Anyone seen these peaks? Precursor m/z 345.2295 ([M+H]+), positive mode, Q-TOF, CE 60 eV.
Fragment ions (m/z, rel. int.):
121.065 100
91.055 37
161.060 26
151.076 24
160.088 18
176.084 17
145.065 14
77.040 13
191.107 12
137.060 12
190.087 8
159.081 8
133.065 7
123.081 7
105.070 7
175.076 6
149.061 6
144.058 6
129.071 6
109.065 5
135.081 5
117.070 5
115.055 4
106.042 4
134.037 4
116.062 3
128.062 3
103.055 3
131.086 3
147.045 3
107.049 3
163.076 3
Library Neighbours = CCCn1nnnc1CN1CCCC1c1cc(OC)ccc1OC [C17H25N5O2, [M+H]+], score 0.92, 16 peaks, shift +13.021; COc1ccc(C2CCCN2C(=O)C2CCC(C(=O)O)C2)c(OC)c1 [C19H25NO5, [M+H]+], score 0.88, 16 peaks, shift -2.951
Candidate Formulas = C9H29FN10OS (-2.4 ppm), C18H33ClN2O2 (-2.4 ppm), C19H28N4O2 (+2.9 ppm), C16H32ClF3N2 (+4.7 ppm); 22 CHNOPSFCl formulas within 10 ppm
Formula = C19H28N4O2
Precursor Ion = C19H29N4O2+
Fragments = 161.060 C10H9O2+; 121.065 C8H9O+; 91.055 C7H7+
Smiles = COc1ccc(OC)c(C2CCCN2Cc2ncnn2C(C)(C)C)c1
Name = 1-tert-butyl-5-{[2-(2,5-dimethoxyphenyl)pyrrolidin-1-yl]methyl}-1H-1,2,4-triazole
